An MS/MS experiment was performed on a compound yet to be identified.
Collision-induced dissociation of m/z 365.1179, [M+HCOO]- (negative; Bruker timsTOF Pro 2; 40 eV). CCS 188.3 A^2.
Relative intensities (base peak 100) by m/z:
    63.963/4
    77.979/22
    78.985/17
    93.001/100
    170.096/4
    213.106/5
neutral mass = 320.1195
precursor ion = C17H21N2O5S-
fragments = 170.096 C12H12N-, 93.001 C2H5O2S-, 78.985 CH3O2S-, 77.979 CH2O2S-, 63.963 O2S-
formula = C16H20N2O3S
rdbe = 8
groups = urea; benzene ring
name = 3-(2-methanesulfonylethyl)-1-methyl-1-[(naphthalen-1-yl)methyl]urea
smiles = C(=O)(NCCS(C)(=O)=O)N(C)Cc1cccc2ccccc12
